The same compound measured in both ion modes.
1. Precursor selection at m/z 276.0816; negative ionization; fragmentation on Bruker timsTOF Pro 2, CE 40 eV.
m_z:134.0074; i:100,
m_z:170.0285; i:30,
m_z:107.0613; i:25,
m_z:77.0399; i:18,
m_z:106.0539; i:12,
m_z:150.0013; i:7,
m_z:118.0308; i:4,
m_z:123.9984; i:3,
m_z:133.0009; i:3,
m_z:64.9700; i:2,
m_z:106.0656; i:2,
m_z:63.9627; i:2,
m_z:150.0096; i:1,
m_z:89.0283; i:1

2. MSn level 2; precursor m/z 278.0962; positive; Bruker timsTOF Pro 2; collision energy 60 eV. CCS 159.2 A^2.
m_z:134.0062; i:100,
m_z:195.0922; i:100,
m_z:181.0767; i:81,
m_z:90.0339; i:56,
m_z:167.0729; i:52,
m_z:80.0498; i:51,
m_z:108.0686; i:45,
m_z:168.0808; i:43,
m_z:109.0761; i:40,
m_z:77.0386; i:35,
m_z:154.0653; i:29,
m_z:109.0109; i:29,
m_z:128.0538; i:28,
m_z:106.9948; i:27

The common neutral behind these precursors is 277.0889 from 276.0816 as [M-H]-; 277.0889 from 278.0962 as [M+H]+.
formula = C13H15N3O2S
fragments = from the [M+H]+ precursor, 134.0062 C7H4NS+; 109.0761 C6H9N2+; 108.0686 C6H8N2+; 90.0339 C6H4N+; 80.0498 C5H6N+
smiles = Cc1ccncc1NS(=O)(=O)c1ccccc1CN
